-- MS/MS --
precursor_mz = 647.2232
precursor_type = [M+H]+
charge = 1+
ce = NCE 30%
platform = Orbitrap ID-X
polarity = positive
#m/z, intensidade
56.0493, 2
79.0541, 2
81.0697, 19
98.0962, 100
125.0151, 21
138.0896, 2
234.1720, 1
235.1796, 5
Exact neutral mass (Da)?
646.2163
Composition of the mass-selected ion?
C30H40ClN6O4S2+
Which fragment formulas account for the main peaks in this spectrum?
125.0151 C7H6Cl+, 98.0962 C6H12N+, 81.0697 C6H9+
How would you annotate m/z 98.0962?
C6H12N+
Precursor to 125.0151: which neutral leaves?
C23H34N6O4S2
Key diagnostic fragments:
125.0151 = chlorobenzyl
Molecular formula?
C30H39ClN6O4S2
Calc. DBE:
14
functional_groups:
primary amine; aniline nitrogen; sulfonamide; benzene ring; pyrimidine; aryl chloride
SMILES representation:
CNc1nccc(CN(C2CCC(N)CC2)S(=O)(=O)c2ccc(S(=O)(=O)N(Cc3ccc(Cl)cc3)C3CCCC3)cc2)n1
Annotated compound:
Deltasonamide 2
